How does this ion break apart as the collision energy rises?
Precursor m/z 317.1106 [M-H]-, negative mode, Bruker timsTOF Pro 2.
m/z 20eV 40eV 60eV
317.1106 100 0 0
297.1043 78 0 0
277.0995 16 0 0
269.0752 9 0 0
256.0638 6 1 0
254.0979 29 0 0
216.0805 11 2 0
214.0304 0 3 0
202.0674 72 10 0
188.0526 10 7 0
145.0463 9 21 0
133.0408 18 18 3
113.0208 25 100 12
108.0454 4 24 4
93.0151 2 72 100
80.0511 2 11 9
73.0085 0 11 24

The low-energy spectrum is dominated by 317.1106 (C17H15F2N2O2-), the high-energy spectrum by 93.0151 (C6H2F-).
- Annotate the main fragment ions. 297.1043 C17H14FN2O2-, 277.0995 C17H13N2O2-, 145.0463 C10H6F-, 133.0408 C7H5N2O-, 113.0208 C6H3F2-, 108.0454 C6H6NO-, 93.0151 C6H2F-, 80.0511 C5H6N-
- What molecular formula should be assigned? C17H16F2N2O2
- Give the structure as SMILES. Cn1ccc(C(=O)NC(c2cc(F)ccc2F)C2CC2)cc1=O
